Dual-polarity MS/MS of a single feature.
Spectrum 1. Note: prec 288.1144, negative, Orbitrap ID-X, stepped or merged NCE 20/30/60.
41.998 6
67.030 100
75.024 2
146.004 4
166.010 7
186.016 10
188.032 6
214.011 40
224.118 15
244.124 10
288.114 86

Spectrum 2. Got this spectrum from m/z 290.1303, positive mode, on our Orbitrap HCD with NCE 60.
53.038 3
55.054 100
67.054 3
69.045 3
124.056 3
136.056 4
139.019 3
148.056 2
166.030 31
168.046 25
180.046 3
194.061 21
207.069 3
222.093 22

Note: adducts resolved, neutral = 289.1217 from 288.1144 as [M-H]-, 289.1230 from 290.1303 as [M+H]+.
Q: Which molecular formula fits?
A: C15H16FN3O2
Q: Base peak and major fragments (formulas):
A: from the [M+H]+ precursor, 222.093 C12H13FNO2+, 194.061 C10H9FNO2+, 168.046 C8H7FNO2+, 166.030 C8H5FNO2+, 55.054 C4H7+
Q: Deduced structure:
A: C1(n2cccn2)CCN(c2cc(F)cc(C(=O)O)c2)CC1
Q: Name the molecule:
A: 3-(4-(1H-PYRAZOL-1-YL)PIPERIDIN-1-YL)-5-FLUOROBENZOIC ACID
